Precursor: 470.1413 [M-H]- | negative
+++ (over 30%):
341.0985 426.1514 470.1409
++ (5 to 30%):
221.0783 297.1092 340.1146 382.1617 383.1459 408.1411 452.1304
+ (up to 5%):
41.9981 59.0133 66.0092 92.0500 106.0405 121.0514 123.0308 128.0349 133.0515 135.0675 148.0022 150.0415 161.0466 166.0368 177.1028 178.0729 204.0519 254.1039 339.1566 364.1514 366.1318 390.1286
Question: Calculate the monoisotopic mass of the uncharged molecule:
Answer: 471.1502
Question: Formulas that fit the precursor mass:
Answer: C20H21N7O7 (-3.5 ppm), C18H24Cl2FN9O (+4.4 ppm), C19H21F4N7OS (+4.5 ppm), C14H26ClF4N5O6 (-4.7 ppm), C11H32Cl2N9O3PS (+4.7 ppm); 142 CHNOPSFCl formulas within 5 ppm
Question: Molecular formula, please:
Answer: C20H21N7O7
Question: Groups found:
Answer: carboxylic acid; amide; urea; benzene ring; pyrimidine
Question: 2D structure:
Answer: Nc1nc(=O)c2c([nH]1)NCC1CN(c3ccc(C(=O)NC(CCC(=O)O)C(=O)O)cc3)C(=O)N21
Question: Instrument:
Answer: Orbitrap ID-X
Question: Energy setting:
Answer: NCE 20/30/60 merged
